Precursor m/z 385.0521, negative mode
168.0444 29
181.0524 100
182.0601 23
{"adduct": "[M+Cl]-", "formula": "C20H15ClN2O2", "rdbe": "14", "smiles": "c1cc2c3c(cccc3c1)C(=O)N2CC(=O)Nc1ccc(Cl)cc1C", "instrument": "Orbitrap ID-X", "collision_energy": "60% (normalized)"}
